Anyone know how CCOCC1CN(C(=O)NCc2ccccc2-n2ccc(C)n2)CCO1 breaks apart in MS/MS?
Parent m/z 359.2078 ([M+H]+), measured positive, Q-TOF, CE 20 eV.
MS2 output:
s over 30% at m/z 146.1182 [C7H16NO2+],171.0922 [C11H11N2+],214.0981 [C12H12N3O+].
m 5 to 30% at m/z 359.2085 [C19H27N4O3+].
CCS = 187.4
